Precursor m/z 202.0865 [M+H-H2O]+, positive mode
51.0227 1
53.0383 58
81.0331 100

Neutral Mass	219.0895
Formula	C12H13NO3
Precursor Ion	C12H12NO2+
Fragments	81.0331 C5H5O+, 53.0383 C4H5+
Smiles	Cc1cc(C(=O)O)c(C)n1Cc1ccco1
Instrument	Orbitrap ID-X
Collision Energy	NCE 60%
